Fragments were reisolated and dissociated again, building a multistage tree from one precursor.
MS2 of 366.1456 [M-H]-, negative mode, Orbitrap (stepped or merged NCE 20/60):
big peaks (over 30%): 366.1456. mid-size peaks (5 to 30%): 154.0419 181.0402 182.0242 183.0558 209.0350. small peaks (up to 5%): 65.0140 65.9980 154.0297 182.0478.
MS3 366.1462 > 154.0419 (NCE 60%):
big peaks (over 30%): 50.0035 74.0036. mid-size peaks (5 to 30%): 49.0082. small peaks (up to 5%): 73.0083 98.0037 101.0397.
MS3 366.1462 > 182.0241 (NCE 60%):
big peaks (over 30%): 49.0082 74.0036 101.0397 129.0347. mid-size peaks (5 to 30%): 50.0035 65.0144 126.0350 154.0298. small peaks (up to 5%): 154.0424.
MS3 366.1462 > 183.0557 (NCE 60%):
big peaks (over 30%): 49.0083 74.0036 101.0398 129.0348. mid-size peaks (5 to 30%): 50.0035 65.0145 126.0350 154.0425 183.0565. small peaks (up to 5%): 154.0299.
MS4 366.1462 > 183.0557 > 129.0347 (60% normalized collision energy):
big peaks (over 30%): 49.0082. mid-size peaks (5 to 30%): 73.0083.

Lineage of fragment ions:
C20H20N3O4- -(C11H16O4)-> C9H4N3-
C20H20N3O4- -(C9H13NO3)-> C11H7N2O- -(C2H2N2)-> C9H5O-
{"formula": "C20H21N3O4", "smiles": "O=C(c1cn[nH]c1-c1cc2ccccc2o1)N1CCOC2(CCCOC2)C1"}
